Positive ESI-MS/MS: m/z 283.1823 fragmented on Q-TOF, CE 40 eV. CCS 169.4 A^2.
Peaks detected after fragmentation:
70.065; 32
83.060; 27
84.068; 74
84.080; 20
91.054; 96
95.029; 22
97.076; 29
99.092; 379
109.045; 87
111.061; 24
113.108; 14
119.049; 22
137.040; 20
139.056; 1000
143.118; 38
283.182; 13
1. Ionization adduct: [M+H]+
2. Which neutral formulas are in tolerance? C8H23FN8S (-0.1 ppm), C12H24F2N2O3 (-1.7 ppm), C15H23FN2O2 (+2.4 ppm), C15H26N2OS (-5.5 ppm), C10H26N4O3S (+8.7 ppm); 13 CHNOPSFCl formulas within 10 ppm
3. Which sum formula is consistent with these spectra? C15H23FN2O2
4. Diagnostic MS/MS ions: 109.045 = fluorobenzyl; 91.054 = benzyl/tropylium
5. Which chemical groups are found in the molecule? alcohol, tertiary amine, benzene ring, piperazine, aryl fluoride
6. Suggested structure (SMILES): CC(O)CN1CCN(Cc2cc(CO)ccc2F)CC1
7. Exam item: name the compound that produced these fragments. (2S)-1-(4-{[2-fluoro-5-(hydroxymethyl)phenyl]methyl}piperazin-1-yl)propan-2-ol
